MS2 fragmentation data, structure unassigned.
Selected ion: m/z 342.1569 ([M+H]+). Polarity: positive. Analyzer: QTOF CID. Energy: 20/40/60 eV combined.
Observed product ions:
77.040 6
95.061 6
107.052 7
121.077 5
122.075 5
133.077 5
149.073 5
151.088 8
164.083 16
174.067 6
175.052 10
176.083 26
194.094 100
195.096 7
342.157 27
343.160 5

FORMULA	C17H19N5O3
SMILES	COc1cccc(-c2noc(NC3CCOC3c3nccn3C)n2)c1
